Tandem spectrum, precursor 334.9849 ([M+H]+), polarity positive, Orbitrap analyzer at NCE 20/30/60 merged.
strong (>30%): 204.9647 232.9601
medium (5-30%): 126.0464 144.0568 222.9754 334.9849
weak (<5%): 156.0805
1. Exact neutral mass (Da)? 333.9775
2. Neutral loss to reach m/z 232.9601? C3H6N2S
3. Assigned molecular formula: C14H11BrN2OS
4. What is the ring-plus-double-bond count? 10
5. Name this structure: 5-bromo-N-(4,5-dihydro-1,3-thiazol-2-yl)-1-naphthamide
6. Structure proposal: O=C(NC1=NCCS1)c1cccc2c(Br)cccc12
